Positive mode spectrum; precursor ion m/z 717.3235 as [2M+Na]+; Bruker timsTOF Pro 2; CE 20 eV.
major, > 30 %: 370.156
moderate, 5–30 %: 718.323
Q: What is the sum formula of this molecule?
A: C18H25N3O2S
